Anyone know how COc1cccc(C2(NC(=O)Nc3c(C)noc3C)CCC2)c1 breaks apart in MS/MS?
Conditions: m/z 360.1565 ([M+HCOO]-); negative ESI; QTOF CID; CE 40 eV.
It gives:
strong (>30%): 203.0830 70.0302
medium (5-30%): 112.0281 111.0554 245.0940 188.0559
weak (<5%): 273.1327
Collision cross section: 185.3
